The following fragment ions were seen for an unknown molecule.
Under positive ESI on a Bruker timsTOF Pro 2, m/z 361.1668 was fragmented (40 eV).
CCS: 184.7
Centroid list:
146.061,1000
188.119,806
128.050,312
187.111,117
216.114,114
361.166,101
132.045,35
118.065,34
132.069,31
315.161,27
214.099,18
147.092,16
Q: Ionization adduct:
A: [M+H]+
Q: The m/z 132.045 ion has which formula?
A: C8H6NO+
Q: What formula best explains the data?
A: C21H20N4O2
Q: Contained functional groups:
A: amide, lactam, benzene ring, pyrazole
Q: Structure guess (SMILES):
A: Cc1cc(C)n(-c2cccc(NC(=O)C3CC(=O)Nc4ccccc43)c2)n1
Q: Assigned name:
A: N-[3-(3,5-dimethyl-1H-pyrazol-1-yl)phenyl]-2-oxo-1,2,3,4-tetrahydroquinoline-4-carboxamide
